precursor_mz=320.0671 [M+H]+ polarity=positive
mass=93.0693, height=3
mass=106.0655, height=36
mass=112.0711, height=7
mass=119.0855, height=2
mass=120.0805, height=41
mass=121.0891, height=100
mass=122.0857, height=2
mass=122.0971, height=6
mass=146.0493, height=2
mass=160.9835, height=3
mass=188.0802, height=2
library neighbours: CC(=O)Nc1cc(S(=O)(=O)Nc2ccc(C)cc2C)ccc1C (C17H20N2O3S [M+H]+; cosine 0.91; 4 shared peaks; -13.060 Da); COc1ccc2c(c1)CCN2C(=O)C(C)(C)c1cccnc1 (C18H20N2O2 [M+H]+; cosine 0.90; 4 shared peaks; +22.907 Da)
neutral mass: 319.0602
formula: C12H12F3N3O2S
precursor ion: C12H13F3N3O2S+
smiles: Cc1ccc(C)c(NS(=O)(=O)c2c[nH]nc2C(F)(F)F)c1
name: N-(2,5-dimethylphenyl)-3-(trifluoromethyl)-1H-pyrazole-4-sulfonamide
instrument: Bruker timsTOF Pro 2
collision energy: 40 eV
ccs: 172.7
